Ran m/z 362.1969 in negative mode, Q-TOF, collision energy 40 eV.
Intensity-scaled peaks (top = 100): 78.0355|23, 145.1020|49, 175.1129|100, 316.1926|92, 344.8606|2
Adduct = [M+HCOO]-
Formula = C19H27NO3
Smiles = c1cccc(C2(CNC(=O)C3(O)CCCC3)CCOCC2)c1C
